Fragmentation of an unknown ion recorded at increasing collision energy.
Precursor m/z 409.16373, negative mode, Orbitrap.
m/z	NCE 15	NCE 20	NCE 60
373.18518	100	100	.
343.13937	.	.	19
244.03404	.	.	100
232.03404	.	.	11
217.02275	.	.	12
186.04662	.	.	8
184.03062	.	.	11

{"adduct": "[M+Cl]-", "fragments": "373.18518 C20H26FN4S-, 343.13937 C18H20FN4S-", "formula": "C20H27FN4S", "name": "4-))4-(Diethylamino)-1-methylbutyl(amino-6-fluoro-2-(methylsulfanyl)-3-quinolinecarbonitrile", "smiles": "CCN(CC)CCCC(C)Nc1c(C#N)c(SC)nc2ccc(F)cc12"}
